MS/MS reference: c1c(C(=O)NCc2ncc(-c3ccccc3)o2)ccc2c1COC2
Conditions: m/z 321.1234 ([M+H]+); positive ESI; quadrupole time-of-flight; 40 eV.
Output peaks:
LARGE, above 30% of base peak: 91.0549 119.0497 147.0447. MEDIUM, 5-30%: 103.0552 158.0604.
CCS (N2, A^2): 184.6
